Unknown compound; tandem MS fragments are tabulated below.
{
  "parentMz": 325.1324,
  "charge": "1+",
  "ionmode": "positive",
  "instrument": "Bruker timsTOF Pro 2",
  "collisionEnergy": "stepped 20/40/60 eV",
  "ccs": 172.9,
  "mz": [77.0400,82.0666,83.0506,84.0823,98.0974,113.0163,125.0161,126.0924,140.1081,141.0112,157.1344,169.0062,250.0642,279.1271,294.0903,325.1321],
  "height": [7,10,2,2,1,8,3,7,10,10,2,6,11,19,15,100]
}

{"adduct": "[M+H]+", "neutral_losses": "CH5N (methylamine) to 294.0903, CH2O2 (formic acid (or H2O + CO)) to 279.1271", "formula": "C16H21ClN2O3", "smiles": "CNC(=O)CC1CCN(C(C(=O)O)c2cccc(Cl)c2)CC1", "name": "2-(3-chlorophenyl)-2-{4-[(methylcarbamoyl)methyl]piperidin-1-yl}acetic acid"}
